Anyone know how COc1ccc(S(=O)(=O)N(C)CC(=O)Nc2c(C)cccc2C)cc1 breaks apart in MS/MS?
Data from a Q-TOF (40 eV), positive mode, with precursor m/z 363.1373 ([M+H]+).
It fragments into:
m/z | Rel. Int.
77.0393 | 18
79.0547 | 2
92.0261 | 9
107.0495 | 50
123.0445 | 30
135.0559 | 15
171.0114 | 100
Ion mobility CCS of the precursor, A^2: 183.4
